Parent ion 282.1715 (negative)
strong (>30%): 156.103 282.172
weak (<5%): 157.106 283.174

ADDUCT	[M-H]-
FORMULA	C15H25NO4
FRAGMENTS	156.103 C8H14NO2-
RDBE	4
SMILES	O=C(O)CCC1CCCCN1C(=O)CC1CCCCO1
NAME	3-{1-[2-(oxan-2-yl)acetyl]piperidin-2-yl}propanoic acid
INSTRUMENT	Bruker timsTOF Pro 2
COLLISION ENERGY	20 eV
CCS	171.4
